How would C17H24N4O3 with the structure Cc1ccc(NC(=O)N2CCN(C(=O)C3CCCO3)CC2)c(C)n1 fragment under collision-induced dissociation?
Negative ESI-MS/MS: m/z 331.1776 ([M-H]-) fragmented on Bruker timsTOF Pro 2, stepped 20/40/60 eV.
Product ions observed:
strong (>30%): 183.114 331.178
medium (5-30%): 114.056 153.103 155.082
weak (<5%): 84.045 141.067
